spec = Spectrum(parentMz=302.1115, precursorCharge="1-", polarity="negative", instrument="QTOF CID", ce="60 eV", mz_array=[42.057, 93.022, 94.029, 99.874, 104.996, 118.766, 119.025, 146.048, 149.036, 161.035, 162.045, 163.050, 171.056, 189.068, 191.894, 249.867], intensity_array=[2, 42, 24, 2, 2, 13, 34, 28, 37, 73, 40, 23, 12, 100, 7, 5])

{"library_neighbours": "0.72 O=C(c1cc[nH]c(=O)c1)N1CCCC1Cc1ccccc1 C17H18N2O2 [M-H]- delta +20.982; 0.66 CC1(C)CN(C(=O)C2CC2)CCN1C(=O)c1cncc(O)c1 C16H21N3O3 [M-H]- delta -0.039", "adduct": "[M-H]-", "formula": "C13H16F3N3O2", "fragments": "189.068 C10H9N2O2-, 163.050 C6H6F3N2-, 161.035 C8H5N2O2-, 149.036 C7H5N2O2-, 146.048 C8H6N2O-, 119.025 C6H3N2O-, 94.029 C5H4NO-, 93.022 C5H3NO-", "smiles": "Oc1cncc(C(=O)N2CCCN(CC(F)(F)F)CC2)c1"}
